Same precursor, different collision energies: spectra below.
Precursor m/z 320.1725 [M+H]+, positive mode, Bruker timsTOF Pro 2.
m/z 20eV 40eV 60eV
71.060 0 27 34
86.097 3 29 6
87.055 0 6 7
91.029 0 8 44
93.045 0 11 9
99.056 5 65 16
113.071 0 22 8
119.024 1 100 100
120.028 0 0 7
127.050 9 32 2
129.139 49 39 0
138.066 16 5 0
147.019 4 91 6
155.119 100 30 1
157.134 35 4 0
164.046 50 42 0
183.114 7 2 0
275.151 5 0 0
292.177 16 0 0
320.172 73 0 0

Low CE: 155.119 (C8H15N2O+) most intense. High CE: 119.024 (C6H3N2O+) most intense.
{"fragments": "292.177 C14H22N5O2+; 164.046 C7H6N3O2+; 157.134 C8H17N2O+; 155.119 C8H15N2O+; 147.019 C7H3N2O2+; 138.066 C6H8N3O+; 129.139 C7H17N2+; 127.050 C5H7N2O2+", "formula": "C15H21N5O3", "smiles": "CC(C)CC1C(=O)NCCN1C(=O)Nc1cccc(C(N)=O)n1"}
